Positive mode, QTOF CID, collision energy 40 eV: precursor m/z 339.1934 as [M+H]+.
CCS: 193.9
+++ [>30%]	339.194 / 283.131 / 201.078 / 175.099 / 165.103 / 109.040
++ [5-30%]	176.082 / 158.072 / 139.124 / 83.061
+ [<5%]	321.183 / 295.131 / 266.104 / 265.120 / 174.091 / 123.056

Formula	C18H22N6O
Smiles	Cc1c(C(=O)Nc2cccc(-c3nncn3C)c2)cnn1CC(C)C
Name	5-methyl-N-[3-(4-methyl-4H-1,2,4-triazol-3-yl)phenyl]-1-(2-methylpropyl)-1H-pyrazole-4-carboxamide
